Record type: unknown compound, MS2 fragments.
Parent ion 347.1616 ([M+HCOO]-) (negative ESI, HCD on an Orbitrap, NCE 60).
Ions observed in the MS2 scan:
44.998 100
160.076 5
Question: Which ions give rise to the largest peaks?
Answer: 160.076 C10H10NO-
Question: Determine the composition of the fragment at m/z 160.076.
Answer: C10H10NO-
Question: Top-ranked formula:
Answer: C17H22N2O3
Question: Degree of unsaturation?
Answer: 8
Question: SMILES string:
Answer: CC1(NC(=O)c2ccc(C(=O)NC3CC3)cc2)CCCOC1
